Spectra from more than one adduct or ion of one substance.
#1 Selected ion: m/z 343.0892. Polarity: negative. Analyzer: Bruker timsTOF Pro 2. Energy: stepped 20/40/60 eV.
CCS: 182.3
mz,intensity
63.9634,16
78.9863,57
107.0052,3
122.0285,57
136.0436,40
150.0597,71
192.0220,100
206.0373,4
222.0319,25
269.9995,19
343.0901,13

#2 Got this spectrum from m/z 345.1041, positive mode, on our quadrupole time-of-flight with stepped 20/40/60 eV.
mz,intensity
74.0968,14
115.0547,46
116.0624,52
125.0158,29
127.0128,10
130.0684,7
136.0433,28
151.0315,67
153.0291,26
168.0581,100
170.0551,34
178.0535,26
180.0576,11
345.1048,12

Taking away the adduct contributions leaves 344.0965 from 343.0892 as [M-H]-; 344.0968 from 345.1041 as [M+H]+.
Q: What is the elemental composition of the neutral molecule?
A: C15H21ClN2O3S
Q: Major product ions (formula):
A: from the [M+H]+ precursor, 168.0581 C9H11ClN+, 151.0315 C9H8Cl+, 125.0158 C7H6Cl+, 116.0624 C9H8+, 115.0547 C9H7+
Q: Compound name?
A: N-[2-(3-chlorophenyl)cyclopropyl]-2-(diethylsulfamoyl)acetamide
Q: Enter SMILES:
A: CCN(CC)S(=O)(=O)CC(=O)NC1CC1c1cccc(Cl)c1
